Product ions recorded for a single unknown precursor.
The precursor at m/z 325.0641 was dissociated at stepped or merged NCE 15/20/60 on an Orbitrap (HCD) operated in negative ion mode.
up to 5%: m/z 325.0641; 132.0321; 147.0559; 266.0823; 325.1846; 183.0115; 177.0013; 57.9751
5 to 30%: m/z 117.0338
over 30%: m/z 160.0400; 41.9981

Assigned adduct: [M-H]-. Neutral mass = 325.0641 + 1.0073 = 326.0714 Da.
For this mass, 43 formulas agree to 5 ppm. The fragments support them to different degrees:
C11H15N6O2PS -0.3 ppm, 100%
C12H15ClN6OS -0.9 ppm, 99%
C8H13F2N6O4P +3.0 ppm, 98%
C17H14N2O3S -3.5 ppm, 100%
C8H16FN6O3PS -3.8 ppm, 100%
Tied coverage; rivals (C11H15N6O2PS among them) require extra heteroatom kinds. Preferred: C17H14N2O3S, -3.5 ppm, RDBE 12.
Consistent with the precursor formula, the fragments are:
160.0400 C9H6NO2-, loss of C8H7NOS
117.0338 C8H5O-, loss of C9H8N2O2S
41.9981 CNO-, loss of C16H13NO2S; cyanate
This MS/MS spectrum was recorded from COc1cccc(NC(=S)NC(=O)c2cc3ccccc3o2)c1, which has the formula C17H14N2O3S.
